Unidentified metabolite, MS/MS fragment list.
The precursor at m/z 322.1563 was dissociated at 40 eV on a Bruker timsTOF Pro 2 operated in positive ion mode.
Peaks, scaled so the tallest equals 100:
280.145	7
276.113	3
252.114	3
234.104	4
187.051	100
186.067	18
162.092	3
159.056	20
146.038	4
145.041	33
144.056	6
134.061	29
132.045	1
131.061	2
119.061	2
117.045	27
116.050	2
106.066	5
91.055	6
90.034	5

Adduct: [M+H]+
Precursor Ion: C19H20N3O2+
Formula: C19H19N3O2
Rdbe: 12
Groups: amide, benzene ring
Smiles: n1c(-c2cccc(C(=O)N(CC)c3ccccc3C)c2)noc1C
